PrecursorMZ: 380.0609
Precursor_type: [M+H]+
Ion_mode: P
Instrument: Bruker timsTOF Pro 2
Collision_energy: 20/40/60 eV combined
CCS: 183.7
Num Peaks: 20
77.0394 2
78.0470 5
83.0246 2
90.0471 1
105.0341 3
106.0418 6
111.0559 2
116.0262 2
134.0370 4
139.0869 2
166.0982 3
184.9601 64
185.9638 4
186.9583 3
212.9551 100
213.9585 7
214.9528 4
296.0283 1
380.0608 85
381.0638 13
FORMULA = C16H18BrN3O3
SMILES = Cc1noc(C2CCCN(Cc3ccc(C(=O)O)cc3Br)C2)n1
